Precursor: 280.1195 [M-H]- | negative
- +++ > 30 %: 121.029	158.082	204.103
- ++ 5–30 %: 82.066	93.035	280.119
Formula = C14H19NO5
Fragments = 204.103 C12H14NO2-; 158.082 C7H12NO3-; 121.029 C7H5O2-
Groups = carboxylic acid, amide, methoxy, pyrrolidine, furan
Smiles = COCC1(C(=O)O)CCCN1C(=O)CCc1ccco1
Instrument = Bruker timsTOF Pro 2
Collision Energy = stepped 20/40/60 eV
Ccs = 165.8
